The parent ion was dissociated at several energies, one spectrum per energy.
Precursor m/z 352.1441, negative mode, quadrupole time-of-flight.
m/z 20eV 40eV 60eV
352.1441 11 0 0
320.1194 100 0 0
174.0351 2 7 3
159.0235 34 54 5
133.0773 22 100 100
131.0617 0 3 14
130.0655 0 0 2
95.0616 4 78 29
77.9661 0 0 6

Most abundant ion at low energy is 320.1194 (C14H18N5O2S-); at high energy it is 133.0773 (C8H9N2-).
ADDUCT: [M-H]-
FRAGMENTS: 320.1194 C14H18N5O2S-, 159.0235 C5H7N2O2S-, 133.0773 C8H9N2-, 131.0617 C8H7N2-, 95.0616 C5H7N2-
FORMULA: C15H23N5O3S
SMILES: COC1CC(c2nc(C)c(C)[nH]2)N(S(=O)(=O)c2c(C)cnn2C)C1
